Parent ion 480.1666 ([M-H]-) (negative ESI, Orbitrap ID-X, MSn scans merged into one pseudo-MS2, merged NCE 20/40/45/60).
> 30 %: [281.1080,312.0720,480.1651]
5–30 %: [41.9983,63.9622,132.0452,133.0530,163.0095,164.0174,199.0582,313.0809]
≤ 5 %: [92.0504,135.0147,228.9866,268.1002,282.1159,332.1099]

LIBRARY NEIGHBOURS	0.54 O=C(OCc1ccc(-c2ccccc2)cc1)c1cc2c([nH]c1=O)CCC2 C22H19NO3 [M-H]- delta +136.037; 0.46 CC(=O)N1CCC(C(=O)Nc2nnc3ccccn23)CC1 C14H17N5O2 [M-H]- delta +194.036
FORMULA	C27H31NO3S2
FRAGMENTS	312.0720 C14H18NO3S2-, 281.1080 C14H19NO3S-, 199.0582 C13H11S-, 163.0095 C8H5NOS-, 132.0452 C8H6NO-
DIAGNOSTIC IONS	41.9983 = cyanate
GROUPS	amide; sulfonamide; thioether; benzene ring
SMILES	CCCCCCS(=O)(=O)NC(=O)c1ccc(CSCc2ccc(-c3ccccc3)cc2)cc1
